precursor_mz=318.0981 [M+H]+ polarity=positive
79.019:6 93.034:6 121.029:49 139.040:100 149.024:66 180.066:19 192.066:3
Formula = C16H15NO6
Precursor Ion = C16H16NO6+
Groups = carboxylic acid; amide; benzene ring; furan
Smiles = Cc1oc(CN(C)C(=O)c2cccc3c2OCO3)cc1C(=O)O
Instrument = Bruker timsTOF Pro 2
Collision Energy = 20/40/60 eV combined
Ccs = 173.1
